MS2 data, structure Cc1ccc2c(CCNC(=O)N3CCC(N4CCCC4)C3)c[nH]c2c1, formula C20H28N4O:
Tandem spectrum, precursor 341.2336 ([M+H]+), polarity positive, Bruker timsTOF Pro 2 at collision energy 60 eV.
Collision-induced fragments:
<139.0870, 100> | <143.0734, 94> | <158.0967, 68> | <70.0655, 34> | <124.1127, 32> | <84.0812, 29> | <113.1079, 28> | <96.0813, 23>
